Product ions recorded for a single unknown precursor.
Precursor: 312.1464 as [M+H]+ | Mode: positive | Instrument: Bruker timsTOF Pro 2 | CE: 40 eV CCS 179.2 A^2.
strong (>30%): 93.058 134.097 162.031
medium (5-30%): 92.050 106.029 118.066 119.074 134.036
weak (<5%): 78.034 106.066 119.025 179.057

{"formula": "C16H17N5O2", "smiles": "CCCC(NC(=O)c1ccc2n[nH]c(=O)n2c1)c1ccccn1"}
